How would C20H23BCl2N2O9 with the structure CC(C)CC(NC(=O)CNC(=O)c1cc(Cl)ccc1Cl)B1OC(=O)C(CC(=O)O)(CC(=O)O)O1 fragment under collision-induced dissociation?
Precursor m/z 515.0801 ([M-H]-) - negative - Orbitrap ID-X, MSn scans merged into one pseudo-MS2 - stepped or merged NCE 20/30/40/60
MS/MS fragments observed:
41.0030 [12] C2HO-
67.0187 [71] C4H3O-
83.0136 [13] C4H3O2-
85.0292 [22] C4H5O2-
111.0085 [100] C5H3O3-
129.0188 [13] C5H5O4-
154.9978 [19]
173.0082 [10]
286.1092 [24]
341.0621 [5]
515.0787 [26] C20H22BCl2N2O9-
